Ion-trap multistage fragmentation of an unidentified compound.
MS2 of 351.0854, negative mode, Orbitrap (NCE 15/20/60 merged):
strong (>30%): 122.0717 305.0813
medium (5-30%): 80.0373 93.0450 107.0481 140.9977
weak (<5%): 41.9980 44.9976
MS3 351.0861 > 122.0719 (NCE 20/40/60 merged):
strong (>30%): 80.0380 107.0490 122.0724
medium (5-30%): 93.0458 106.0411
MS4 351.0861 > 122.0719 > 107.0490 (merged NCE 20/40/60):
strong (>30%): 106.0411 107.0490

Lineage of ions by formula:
C15H16ClN4O4- -(C9H8ClNO4)-> C6H8N3- -(CH3)-> C5H5N3-
adduct	[M+HCOO]-
formula	C14H15ClN4O2
smiles	Clc1ccc(OC)c(NC(=O)N2CCc3nc[nH]c3C2)c1
name	N-(5-CHLORO-2-METHOXYPHENYL)-1H,4H,5H,6H,7H-IMIDAZO[4,5-C]PYRIDINE-5-CARBOXAMIDE
